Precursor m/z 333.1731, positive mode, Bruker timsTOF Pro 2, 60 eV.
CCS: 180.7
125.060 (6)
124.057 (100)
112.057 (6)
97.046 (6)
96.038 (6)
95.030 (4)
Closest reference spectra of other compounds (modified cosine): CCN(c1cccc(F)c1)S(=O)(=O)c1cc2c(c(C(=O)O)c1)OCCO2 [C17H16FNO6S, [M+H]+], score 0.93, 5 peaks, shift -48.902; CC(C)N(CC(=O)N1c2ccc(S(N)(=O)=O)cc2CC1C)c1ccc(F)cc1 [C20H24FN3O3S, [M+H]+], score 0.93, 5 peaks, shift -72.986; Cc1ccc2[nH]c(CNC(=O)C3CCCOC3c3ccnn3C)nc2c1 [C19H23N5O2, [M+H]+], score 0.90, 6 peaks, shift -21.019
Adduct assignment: [M+H]+
Which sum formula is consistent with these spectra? C17H21FN4O2
Annotated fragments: 124.057 C7H7FN+; 112.057 C6H7FN+; 97.046 C6H6F+; 96.038 C6H5F+; 95.030 C6H4F+
Moieties: amide, tertiary amine, benzene ring, aryl fluoride
Identify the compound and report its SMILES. CC(C)N(CC(=O)Nc1ccc(F)cc1)Cc1noc(C2CC2)n1
